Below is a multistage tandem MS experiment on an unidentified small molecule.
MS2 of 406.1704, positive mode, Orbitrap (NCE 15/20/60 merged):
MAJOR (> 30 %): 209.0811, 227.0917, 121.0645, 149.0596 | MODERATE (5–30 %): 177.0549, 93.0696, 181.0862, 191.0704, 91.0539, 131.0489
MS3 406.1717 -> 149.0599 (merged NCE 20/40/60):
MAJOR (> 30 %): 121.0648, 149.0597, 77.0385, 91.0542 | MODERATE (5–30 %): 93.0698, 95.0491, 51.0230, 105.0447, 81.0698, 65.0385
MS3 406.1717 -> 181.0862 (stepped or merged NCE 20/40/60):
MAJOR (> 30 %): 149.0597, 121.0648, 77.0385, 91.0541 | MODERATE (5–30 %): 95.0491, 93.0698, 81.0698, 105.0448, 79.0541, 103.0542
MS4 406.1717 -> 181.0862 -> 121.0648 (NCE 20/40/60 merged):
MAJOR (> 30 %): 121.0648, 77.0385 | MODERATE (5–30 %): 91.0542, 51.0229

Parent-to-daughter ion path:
C17H28NO10+ -(C8H19NO8)-> C9H9O2+
C17H28NO10+ -(C7H15NO7)-> C10H13O3+ -(C2H4O2)-> C8H9O+
adduct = [M+NH4]+
formula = C17H24O10
smiles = COC(=O)C1=COC(OC2OC(CO)C(O)C(O)C2O)C2C(CO)=CCC12
name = Geniposide
reported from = Gardenia jasminoides, Rehmannia glutinosa, among others
